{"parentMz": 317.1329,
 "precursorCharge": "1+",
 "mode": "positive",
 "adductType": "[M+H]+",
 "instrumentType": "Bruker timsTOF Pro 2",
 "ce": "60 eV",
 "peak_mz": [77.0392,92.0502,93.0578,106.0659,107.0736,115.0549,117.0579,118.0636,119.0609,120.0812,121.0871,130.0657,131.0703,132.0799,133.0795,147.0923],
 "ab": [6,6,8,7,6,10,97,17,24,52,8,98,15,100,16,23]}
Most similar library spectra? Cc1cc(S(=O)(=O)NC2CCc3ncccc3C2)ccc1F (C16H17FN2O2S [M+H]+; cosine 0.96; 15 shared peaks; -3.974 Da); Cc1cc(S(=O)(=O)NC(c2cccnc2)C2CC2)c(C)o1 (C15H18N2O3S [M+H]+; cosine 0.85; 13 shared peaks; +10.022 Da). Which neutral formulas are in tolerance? C17H20N2O2S (+3.4 ppm), C14H24ClF3S (+5.3 ppm), C19H21ClO2 (+8.3 ppm); 52 CHNOPSFCl formulas within 10 ppm. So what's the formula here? C17H20N2O2S. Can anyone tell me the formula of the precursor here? C17H21N2O2S+. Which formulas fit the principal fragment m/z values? 132.0799 C9H10N+, 130.0657 C9H8N+, 120.0812 C8H10N+, 119.0609 C7H7N2+, 117.0579 C8H7N+. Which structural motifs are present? sulfonamide, benzene ring, pyridine. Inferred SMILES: CCc1cccc(S(=O)(=O)NC2CCc3ncccc3C2)c1.
